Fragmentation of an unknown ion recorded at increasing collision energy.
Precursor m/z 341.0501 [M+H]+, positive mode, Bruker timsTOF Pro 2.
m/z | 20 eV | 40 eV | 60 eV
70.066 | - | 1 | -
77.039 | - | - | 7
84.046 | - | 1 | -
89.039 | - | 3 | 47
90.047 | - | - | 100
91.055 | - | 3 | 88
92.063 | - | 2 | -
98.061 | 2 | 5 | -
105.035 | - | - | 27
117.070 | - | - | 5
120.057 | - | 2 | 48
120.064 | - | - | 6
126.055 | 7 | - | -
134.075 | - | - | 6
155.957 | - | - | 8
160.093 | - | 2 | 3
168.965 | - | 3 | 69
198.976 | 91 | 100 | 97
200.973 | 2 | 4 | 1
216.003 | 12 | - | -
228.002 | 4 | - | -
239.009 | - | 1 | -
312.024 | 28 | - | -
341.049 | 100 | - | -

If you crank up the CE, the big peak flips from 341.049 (C14H18BrN2O3+) to 90.047 (C7H6+).
FRAGMENTS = 312.024 C13H15BrNO3+, 216.003 C8H11BrNO+, 198.976 C8H8BrO+, 168.965 C7H6Br+, 120.057 C8H8O+, 105.035 C7H5O+, 91.055 C7H7+, 90.047 C7H6+
FORMULA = C14H17BrN2O3
SMILES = COc1cc(Br)cc(CNC(=O)C2CCC(=O)NC2)c1
